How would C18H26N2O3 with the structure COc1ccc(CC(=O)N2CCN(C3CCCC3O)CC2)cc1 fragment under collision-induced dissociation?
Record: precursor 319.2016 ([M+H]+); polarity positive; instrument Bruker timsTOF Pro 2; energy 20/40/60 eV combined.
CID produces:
m/z 77.0388 / 69 | 87.0919 / 143 | 91.0545 / 67 | 121.0652 / 902 | 153.1390 / 140 | 171.1498 / 605 | 276.1602 / 81 | 319.2024 / 999
CCS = 173.1
